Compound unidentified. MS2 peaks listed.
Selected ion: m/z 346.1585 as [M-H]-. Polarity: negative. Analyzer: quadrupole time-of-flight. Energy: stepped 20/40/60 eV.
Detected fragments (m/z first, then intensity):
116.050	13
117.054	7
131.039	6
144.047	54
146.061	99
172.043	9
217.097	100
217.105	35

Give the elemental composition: C21H21N3O2. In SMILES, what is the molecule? CCN(Cc1c[nH]c2ccccc12)C(=O)CC1C(=O)Nc2ccccc21.
